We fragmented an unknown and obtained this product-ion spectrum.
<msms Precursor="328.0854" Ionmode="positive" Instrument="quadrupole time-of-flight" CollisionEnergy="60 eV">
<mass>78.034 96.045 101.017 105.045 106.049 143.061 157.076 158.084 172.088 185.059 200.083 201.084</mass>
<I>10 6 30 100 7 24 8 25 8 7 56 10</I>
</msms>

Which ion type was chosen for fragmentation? [M+H]+. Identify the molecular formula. C15H13N5O2S. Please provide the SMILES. Cc1nc(-c2cccnc2)[nH]c(=O)c1CC(=O)Nc1nccs1.
